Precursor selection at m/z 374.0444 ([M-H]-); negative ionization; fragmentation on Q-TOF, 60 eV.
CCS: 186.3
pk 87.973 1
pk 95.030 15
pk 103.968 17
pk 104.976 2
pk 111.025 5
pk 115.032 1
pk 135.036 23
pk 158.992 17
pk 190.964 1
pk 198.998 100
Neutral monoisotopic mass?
375.0511
Possible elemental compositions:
C17H14FN3O2S2 (+1.4 ppm), C19H15ClFNO2S (+5.5 ppm), C9H17ClF3NO9 (-7.2 ppm), C22H14ClNOS (+8.6 ppm); 160 CHNOPSFCl formulas within 10 ppm
Provide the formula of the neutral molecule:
C17H14FN3O2S2
Fragmentation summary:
158.992 C6H4FO2S-, 95.030 C6H4F-
Count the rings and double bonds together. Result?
12
Enter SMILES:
O=S(=O)(Nc1nnc(C2(c3ccccc3)CC2)s1)c1ccc(F)cc1
Putative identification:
4-fluoro-N-[5-(1-phenylcyclopropyl)-1,3,4-thiadiazol-2-yl]benzene-1-sulfonamide
